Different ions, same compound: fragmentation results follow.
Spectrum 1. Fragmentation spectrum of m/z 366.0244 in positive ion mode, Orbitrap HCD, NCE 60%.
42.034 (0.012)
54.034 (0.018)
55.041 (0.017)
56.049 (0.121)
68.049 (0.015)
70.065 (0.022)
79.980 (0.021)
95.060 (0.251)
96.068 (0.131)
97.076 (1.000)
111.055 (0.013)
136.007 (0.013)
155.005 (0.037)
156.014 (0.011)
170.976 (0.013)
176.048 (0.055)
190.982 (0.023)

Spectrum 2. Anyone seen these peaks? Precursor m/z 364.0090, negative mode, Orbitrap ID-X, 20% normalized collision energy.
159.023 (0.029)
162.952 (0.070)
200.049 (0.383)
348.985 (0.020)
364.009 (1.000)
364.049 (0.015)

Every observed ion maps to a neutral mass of 365.0171 from 366.0244 as [M+H]+, 365.0163 from 364.0090 as [M-H]-.
State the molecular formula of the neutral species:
C13H14Cl2FN3O2S
Fragmentation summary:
from the [M-H]- precursor, 200.049 C7H10N3O2S-; 162.952 C6H2Cl2F-
Elucidated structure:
S(=O)(=O)(NC(C)c1cc(F)c(Cl)cc1Cl)c1c(C)cnn1C
Library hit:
N-[1-(2,4-dichloro-5-fluorophenyl)ethyl]-1,4-dimethyl-1H-pyrazole-5-sulfonamide
